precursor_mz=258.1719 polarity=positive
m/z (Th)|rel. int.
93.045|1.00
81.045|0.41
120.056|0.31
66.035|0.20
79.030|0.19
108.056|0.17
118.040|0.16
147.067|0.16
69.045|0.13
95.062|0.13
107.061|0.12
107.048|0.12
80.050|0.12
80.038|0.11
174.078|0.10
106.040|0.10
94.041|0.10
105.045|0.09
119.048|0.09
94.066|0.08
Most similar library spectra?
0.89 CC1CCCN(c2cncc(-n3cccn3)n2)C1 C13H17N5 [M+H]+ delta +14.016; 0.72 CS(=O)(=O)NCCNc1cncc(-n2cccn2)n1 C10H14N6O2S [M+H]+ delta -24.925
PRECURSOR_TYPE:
[M+H]+
Molecular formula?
C14H19N5
Major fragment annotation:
147.067 C7H7N4+; 120.056 C6H6N3+; 118.040 C6H4N3+; 108.056 C5H6N3+; 107.048 C5H5N3+; 81.045 C4H5N2+; 79.030 C4H3N2+; 69.045 C3H5N2+
Contained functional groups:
pyrazole; long alkyl chain
Proposed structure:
c1cnn(-c2cncc(N3CCCCCCC3)n2)c1
Instrument:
Bruker timsTOF Pro 2
Energy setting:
60 eV
CCS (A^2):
162.5
